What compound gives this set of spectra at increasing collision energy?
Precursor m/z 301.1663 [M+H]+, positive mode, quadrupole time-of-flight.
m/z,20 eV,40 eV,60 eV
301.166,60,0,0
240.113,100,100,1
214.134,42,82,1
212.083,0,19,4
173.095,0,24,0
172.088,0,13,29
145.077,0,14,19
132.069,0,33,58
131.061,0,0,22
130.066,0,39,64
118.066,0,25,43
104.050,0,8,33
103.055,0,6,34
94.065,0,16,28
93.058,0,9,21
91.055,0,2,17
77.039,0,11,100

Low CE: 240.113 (C14H14N3O+) most intense. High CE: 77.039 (C6H5+) most intense.
Fragments: 240.113 C14H14N3O+; 214.134 C13H16N3+; 212.083 C12H10N3O+; 172.088 C10H10N3+; 104.050 C7H6N+; 77.039 C6H5+
Formula: C16H20N4O2
Name: 1-(3-cyclopropyl-4-methyl-1-phenyl-1H-pyrazol-5-yl)-3-(2-hydroxyethyl)urea
Smiles: Cc1c(C2CC2)nn(-c2ccccc2)c1NC(=O)NCCO
